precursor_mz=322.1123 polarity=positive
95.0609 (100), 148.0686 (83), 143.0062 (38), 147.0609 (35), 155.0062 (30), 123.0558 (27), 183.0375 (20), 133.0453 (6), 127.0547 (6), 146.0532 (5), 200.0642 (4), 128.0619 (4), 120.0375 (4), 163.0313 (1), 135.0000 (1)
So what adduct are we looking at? [M+H]+. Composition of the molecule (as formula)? C16H17ClFN3O. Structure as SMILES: Cc1cc(CC(=O)NCC2(c3ccc(F)cc3Cl)CC2)n[nH]1. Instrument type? Bruker timsTOF Pro 2. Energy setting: 40 eV. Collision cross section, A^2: 172.9.
